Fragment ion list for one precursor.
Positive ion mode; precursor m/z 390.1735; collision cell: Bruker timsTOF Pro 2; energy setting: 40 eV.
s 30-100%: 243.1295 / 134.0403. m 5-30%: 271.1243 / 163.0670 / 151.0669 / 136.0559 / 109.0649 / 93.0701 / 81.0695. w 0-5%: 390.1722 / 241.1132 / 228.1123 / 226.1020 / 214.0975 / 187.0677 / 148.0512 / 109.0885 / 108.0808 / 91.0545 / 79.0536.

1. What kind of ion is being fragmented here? [M+H]+
2. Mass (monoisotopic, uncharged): 389.1652
3. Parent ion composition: C22H21FN5O+
4. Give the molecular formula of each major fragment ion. 243.1295 C15H16FN2+, 163.0670 C9H8FN2+, 134.0403 C8H5FN+
5. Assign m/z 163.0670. C9H8FN2+
6. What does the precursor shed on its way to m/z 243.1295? C7H5N3O
7. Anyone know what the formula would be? C22H20FN5O
8. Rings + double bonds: 15
9. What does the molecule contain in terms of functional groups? tertiary amine, nitrile, benzene ring, pyridine, pyrrolidine, aryl fluoride
10. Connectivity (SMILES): Fc1ccc(C#N)c(CN2CC3CCCC3(c3nc(-c4cccnc4)no3)C2)c1
